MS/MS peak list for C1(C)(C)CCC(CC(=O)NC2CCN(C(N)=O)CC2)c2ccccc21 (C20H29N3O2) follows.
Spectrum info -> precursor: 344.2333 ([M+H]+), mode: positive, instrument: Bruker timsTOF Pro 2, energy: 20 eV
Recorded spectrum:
**Short (below 5%)** 159.1173 [C12H15+]; 201.1278 [C14H17O+]
**Medium (5-30%)** 144.1140 [C6H14N3O+]; 327.2069 [C20H27N2O2+]; 344.2344 [C20H30N3O2+]
**Tall (above 30% of base peak)** 127.0874 [C6H11N2O+]
